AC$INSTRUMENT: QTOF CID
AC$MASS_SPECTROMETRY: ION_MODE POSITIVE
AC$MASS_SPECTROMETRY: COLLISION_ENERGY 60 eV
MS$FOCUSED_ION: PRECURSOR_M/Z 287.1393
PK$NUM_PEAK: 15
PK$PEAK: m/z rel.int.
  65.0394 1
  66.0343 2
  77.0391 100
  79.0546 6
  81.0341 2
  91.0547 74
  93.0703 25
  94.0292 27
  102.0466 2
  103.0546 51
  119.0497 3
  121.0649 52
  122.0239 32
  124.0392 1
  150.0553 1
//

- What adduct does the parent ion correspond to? [M+H]+
- Molecular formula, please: C16H18N2O3
- Structural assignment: CCOc1ncccc1C(=O)NC1CCCc2occc21
